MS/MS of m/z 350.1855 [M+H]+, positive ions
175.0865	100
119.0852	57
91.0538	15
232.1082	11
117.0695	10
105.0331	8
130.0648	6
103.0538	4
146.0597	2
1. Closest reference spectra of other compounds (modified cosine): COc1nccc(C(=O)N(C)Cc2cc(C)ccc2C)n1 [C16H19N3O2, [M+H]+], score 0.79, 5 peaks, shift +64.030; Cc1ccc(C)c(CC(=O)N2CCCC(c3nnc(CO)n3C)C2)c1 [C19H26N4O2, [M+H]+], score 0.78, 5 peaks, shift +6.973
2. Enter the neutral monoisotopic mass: 349.1790
3. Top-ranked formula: C21H23N3O2
4. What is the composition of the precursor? C21H24N3O2+
5. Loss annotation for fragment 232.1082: C9H10
6. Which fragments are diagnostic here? 91.0538 = benzyl/tropylium
7. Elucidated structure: Cc1ccc(C(C)N(C)C(=O)NCc2cc(-c3ccccc3)on2)cc1
8. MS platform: Orbitrap ID-X
9. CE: NCE 15/20/60 merged
